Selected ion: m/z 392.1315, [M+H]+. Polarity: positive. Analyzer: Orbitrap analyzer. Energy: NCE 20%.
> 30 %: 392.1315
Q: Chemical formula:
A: C21H15F2N5O
Q: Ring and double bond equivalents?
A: 16
